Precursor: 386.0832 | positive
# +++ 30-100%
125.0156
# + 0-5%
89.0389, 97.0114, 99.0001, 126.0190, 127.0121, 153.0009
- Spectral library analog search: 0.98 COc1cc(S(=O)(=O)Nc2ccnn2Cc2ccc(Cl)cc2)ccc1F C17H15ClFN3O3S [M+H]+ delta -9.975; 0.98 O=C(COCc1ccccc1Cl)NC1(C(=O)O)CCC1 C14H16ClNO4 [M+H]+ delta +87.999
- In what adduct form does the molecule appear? [M+H]+
- Formula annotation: C17H20ClNO5S
- Inferred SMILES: CC(C)(C(=O)N1CC2(C1)C(C(=O)O)CCS2(=O)=O)c1ccccc1Cl
- Instrument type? Bruker timsTOF Pro 2
- Energy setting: 60 eV
- CCS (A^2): 179.8
